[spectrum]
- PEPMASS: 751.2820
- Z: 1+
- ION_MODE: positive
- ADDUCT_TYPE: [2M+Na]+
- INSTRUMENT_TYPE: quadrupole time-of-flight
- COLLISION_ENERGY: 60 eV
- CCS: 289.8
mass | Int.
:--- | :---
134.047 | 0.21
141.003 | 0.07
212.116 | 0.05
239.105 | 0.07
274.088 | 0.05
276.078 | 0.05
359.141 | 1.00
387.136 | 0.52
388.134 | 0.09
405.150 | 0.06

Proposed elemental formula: C18H24N2O4S. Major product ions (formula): 274.088 C13H17NNaO2S+. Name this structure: 4-(cyclohexylmethoxy)-N-(3,4-dimethyl-1,2-oxazol-5-yl)benzene-1-sulfonamide. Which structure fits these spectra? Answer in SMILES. Cc1noc(NS(=O)(=O)c2ccc(OCC3CCCCC3)cc2)c1C.
